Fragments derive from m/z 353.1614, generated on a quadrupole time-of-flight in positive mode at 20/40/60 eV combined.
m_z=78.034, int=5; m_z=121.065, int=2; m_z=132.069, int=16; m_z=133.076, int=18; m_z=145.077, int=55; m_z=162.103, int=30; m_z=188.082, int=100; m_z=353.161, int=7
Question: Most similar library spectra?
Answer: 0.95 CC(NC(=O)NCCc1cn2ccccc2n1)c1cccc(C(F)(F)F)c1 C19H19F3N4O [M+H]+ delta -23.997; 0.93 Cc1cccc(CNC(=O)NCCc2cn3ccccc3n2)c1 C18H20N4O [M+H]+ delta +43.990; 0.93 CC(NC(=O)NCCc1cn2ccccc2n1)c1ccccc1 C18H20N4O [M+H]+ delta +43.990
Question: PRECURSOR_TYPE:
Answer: [M+H]+
Question: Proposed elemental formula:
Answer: C19H20N4O3
Question: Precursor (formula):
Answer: C19H21N4O3+
Question: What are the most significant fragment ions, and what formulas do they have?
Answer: 188.082 C10H10N3O+, 162.103 C9H12N3+, 145.077 C9H9N2+, 133.076 C8H9N2+, 132.069 C8H8N2+
Question: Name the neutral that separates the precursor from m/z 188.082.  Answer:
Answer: C9H11NO2
Question: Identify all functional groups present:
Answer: ester, methoxy, urea, benzene ring, pyridine, imidazole
Question: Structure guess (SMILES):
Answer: COC(=O)c1ccc(CNC(=O)NCCc2cn3ccccc3n2)cc1
Question: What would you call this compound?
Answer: methyl 4-({[(2-{imidazo[1,2-a]pyridin-2-yl}ethyl)carbamoyl]amino}methyl)benzoate
